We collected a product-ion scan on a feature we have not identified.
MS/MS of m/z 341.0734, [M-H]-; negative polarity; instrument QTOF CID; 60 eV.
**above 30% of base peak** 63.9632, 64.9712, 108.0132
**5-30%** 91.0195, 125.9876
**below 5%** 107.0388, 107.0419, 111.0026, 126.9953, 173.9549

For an [M-H]- ion, the uncharged species has mass 341.0734 + 1.0073 = 342.0807 Da.
Accurate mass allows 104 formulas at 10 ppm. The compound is C15H19ClN2O3S (+0.5 ppm, 7 rings plus double bonds).
Diagnostic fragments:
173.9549 C6H3ClO2S-, loss of C9H15N2O
108.0132 C2H6NO2S-, loss of C13H12ClNO
91.0195 C6H3O-, loss of C9H15ClN2O2S
64.9712 HO2S-, loss of C15H17ClN2O
63.9632 O2S-, loss of C15H18ClN2O
The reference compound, CN(C)S(=O)(=O)c1cc(C(=O)NC2(C)CC=CC2)ccc1Cl, has the formula C15H19ClN2O3S.
